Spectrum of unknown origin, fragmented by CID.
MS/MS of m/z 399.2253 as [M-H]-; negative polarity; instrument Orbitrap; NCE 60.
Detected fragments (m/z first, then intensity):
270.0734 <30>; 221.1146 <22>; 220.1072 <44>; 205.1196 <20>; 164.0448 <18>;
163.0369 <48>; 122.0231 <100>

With [M-H]- as the ion type, we get M = 399.2253 + 1.0073 = 400.2326.
Accurate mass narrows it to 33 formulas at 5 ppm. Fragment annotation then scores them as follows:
C19H36N4OS2 -1.2 ppm, 93%
C19H28N8O2 -2.4 ppm, 100%
C13H34Cl2N10 -4.8 ppm, 93%
Selected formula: C19H28N8O2 (error -2.4 ppm, RDBE 10).
Fragment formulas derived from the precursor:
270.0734 C11H8N7O2-, loss of C8H19N
221.1146 C9H13N6O-, loss of C10H14N2O
220.1072 C9H12N6O-, loss of C10H15N2O
205.1196 C9H13N6-, loss of C10H14N2O2
164.0448 C5H4N6O-, loss of C14H23N2O
163.0369 C5H3N6O-, loss of C14H24N2O
Give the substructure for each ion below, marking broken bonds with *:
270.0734 *Nc1nc(N)c2[nH]c(=O)n(Cc3ccc(O*)nc3)c2n1
221.1146 *n1c(=O)[nH]c2c(N)nc(NCCCC)nc21
220.1072 *n1c(=O)[nH]c2c(N)nc(NCCCC)nc21
164.0448 *Nc1nc(N)c2[nH]c(=O)n(*)c2n1
Best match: CCCCNc1nc(N)c2[nH]c(=O)n(Cc3ccc(OCCN(C)C)nc3)c2n1 [C19H28N8O2]
